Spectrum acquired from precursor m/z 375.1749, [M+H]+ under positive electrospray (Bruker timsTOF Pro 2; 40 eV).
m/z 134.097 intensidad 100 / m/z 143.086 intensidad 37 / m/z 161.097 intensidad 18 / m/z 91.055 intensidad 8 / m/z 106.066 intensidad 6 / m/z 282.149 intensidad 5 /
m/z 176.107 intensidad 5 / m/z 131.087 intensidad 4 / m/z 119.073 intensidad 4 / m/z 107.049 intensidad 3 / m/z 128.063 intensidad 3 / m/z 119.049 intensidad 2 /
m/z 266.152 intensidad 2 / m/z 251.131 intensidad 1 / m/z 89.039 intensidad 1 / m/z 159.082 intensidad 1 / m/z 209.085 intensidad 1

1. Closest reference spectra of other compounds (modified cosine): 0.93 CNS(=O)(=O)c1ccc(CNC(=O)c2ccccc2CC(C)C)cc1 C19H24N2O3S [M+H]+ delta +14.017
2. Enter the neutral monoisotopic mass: 374.1664
3. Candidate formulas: C10H22ClF3N10 (+1.8 ppm), C20H26N2O3S (+3.2 ppm), C18H28F2N2S2 (+3.8 ppm), C13H26F3N4O3P (-4.9 ppm); 88 CHNOPSFCl formulas within 10 ppm
4. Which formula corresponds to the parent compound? C20H26N2O3S
5. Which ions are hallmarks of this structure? 91.055 = benzyl/tropylium
6. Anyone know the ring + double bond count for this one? 9
7. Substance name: N-{[4-(ethylsulfamoyl)phenyl]methyl}-2-(2-methylpropyl)benzamide
8. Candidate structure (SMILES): CCNS(=O)(=O)c1ccc(CNC(=O)c2ccccc2CC(C)C)cc1
